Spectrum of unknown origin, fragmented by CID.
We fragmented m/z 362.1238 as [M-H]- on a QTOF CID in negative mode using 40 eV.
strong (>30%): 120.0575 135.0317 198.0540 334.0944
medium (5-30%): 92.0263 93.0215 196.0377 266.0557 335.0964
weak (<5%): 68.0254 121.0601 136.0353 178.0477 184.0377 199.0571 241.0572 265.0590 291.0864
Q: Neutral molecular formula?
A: C17H16F3N5O
Q: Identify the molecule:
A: 1-methyl-N-[1-(4H-1,2,4-triazol-3-yl)cyclobutyl]-5-(trifluoromethyl)-1H-indole-2-carboxamide
Q: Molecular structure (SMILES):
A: n1nc[nH]c1C1(NC(=O)c2cc3cc(C(F)(F)F)ccc3n2C)CCC1
